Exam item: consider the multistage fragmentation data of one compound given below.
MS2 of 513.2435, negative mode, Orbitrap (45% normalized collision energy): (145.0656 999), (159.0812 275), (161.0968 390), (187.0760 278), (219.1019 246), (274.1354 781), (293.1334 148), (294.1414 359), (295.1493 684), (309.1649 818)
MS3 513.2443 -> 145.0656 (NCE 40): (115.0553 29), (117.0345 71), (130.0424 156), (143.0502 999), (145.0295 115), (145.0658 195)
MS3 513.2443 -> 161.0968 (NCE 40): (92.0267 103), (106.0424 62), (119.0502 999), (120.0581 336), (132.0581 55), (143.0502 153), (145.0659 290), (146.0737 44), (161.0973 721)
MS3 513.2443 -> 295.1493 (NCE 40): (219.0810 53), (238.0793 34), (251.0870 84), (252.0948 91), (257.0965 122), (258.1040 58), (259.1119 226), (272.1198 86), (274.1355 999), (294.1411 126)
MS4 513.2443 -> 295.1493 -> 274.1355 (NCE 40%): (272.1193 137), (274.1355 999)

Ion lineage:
C33H34FO4- -(C23H25FO3)-> C10H9O-
C33H34FO4- -(C22H21FO3)-> C11H13O-
What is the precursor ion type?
[M-H]-
Based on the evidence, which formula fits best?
C33H35FO4
Structure, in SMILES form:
COc1ccc(F)c(-c2ccc(COc3cccc(C(CC(=O)O)C4CC4)c3)cc2C2=CCCC2(C)C)c1
